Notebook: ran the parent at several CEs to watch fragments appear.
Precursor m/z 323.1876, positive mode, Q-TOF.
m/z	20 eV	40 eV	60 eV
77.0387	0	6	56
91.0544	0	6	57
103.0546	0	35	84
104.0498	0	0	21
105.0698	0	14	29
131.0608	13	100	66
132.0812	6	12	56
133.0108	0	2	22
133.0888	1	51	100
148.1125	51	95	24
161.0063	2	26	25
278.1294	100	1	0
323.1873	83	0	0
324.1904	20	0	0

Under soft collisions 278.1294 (C17H16N3O+) leads; under hard collisions 133.0888 (C9H11N+) leads.
{"adduct": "[M+H]+", "fragments": "278.1294 C17H16N3O+, 148.1125 C10H14N+, 133.0888 C9H11N+, 132.0812 C9H10N+, 131.0608 C8H7N2+, 105.0698 C8H9+, 104.0498 C7H6N+, 103.0546 C8H7+", "formula": "C19H22N4O", "smiles": "CN(C)CC(NC(=O)Cn1ncc2ccccc21)c1ccccc1"}
